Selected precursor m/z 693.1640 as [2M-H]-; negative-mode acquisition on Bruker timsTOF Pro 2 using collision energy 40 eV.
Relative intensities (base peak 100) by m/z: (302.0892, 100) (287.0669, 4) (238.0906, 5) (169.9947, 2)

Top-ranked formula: C14H21NO5S2. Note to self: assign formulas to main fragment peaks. 302.0892 C13H20NO3S2-; 238.0906 C12H16NO2S-. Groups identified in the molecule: carboxylic acid; sulfonamide; benzene ring. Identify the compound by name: 2-{3-[(2-methanesulfinylethyl)sulfamoyl]-2,4,6-trimethylphenyl}acetic acid. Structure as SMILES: c1(C)c(CC(=O)O)c(C)cc(C)c1S(=O)(=O)NCCS(C)=O.
